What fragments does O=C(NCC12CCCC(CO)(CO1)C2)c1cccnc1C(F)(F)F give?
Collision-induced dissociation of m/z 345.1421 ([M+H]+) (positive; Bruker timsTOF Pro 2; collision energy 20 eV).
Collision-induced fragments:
155.108:100 "C9H15O2+", 345.144:76 "C16H20F3N2O3+", 119.086:52, 309.122:51 "C16H16F3N2O+", 327.132:44 "C16H18F3N2O2+", 297.122:37 "C15H16F3N2O+", 191.044:28 "C7H6F3N2O+", 137.097:16, 107.087:14, 174.017:14 "C7H3F3NO+", 125.097:9 "C8H13O+", 109.102:7 "C8H13+", 203.043:6 "C8H6F3N2O+", 93.071:4, 171.038:4, 91.055:3
Collision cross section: 170.0
